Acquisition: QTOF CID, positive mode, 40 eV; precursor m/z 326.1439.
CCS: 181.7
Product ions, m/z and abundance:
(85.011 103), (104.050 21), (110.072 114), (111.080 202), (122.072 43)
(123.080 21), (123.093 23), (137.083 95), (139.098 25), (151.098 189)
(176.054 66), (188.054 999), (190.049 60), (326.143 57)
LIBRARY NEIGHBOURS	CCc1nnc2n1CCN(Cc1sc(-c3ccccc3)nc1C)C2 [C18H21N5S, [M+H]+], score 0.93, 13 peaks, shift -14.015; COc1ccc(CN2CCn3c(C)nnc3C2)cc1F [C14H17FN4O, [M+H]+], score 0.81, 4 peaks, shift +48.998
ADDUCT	[M+H]+
CANDIDATE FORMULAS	C18H25Cl2N (+0.7 ppm), C17H19N5S (+1.6 ppm), C11H21F2N5O2S (-5.5 ppm); 38 CHNOPSFCl formulas within 10 ppm
FORMULA	C17H19N5S
SMILES	Cc1nc(-c2ccccc2)sc1CN1CCn2c(C)nnc2C1
